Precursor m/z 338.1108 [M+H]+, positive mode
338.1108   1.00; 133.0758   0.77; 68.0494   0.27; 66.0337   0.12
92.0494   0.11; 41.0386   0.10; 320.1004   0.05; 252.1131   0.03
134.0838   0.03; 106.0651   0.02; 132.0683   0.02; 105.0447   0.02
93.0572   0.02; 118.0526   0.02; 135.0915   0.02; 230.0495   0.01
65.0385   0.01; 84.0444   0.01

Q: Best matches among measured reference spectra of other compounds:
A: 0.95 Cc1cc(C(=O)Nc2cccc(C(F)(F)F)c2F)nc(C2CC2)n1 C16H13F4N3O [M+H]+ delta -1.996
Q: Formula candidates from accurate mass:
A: C16H14F3N3O2 (-0.9 ppm), C7H16F4N7O2P (-1.2 ppm), C13H24ClN3OS2 (-4.2 ppm); 38 CHNOPSFCl formulas within 5 ppm
Q: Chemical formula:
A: C16H14F3N3O2
Q: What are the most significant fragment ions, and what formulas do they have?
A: 320.1004 C16H13F3N3O+, 133.0758 C8H9N2+, 92.0494 C6H6N+, 41.0386 C3H5+
Q: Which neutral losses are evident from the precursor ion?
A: H2O (water) to 320.1004
Q: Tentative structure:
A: Cc1cc(C(=O)Nc2ccccc2OC(F)(F)F)nc(C2CC2)n1
Q: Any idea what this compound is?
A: 2-Cyclopropyl-6-methyl-N-[2-(trifluoromethoxy)phenyl]pyrimidine-4-carboxamide
Q: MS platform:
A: Orbitrap ID-X, MSn scans merged into one pseudo-MS2
Q: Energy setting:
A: NCE 20/40/45/60 merged
